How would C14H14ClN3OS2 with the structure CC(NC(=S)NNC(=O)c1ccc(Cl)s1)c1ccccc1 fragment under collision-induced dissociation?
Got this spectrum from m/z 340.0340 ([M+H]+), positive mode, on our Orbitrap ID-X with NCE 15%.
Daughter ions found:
strong (>30%): 105.070 176.988 235.971
medium (5-30%): 144.951 218.945
weak (<5%): 118.972
